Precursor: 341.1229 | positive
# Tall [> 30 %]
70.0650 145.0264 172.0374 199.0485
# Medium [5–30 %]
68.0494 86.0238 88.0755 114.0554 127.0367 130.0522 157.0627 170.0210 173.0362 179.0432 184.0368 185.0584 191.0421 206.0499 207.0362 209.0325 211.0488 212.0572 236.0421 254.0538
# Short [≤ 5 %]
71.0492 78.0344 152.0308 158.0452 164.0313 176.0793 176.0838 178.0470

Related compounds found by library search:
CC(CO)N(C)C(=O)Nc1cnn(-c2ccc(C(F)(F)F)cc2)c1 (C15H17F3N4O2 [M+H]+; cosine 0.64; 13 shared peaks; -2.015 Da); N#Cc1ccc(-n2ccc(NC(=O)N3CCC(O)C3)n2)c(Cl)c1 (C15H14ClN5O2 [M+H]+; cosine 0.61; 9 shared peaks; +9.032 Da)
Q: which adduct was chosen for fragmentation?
[M+H]+
Mass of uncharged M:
340.1147
Candidate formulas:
C8H15F3N10S (+0.7 ppm), C15H15F3N4O2 (+2.7 ppm), C13H26ClN2O2PS (+4.4 ppm), C10H13F5N8 (-8.0 ppm); 77 CHNOPSFCl formulas within 10 ppm
Determine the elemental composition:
C15H15F3N4O2
Assigned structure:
O=C(Nc1cnn(-c2ccc(C(F)(F)F)cc2)c1)N1CCC(O)C1
Which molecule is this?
3-hydroxy-N-{1-[4-(trifluoromethyl)phenyl]-1H-pyrazol-4-yl}pyrrolidine-1-carboxamide
Instrument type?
Bruker timsTOF Pro 2
Which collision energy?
60 eV
Collision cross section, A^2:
185.2
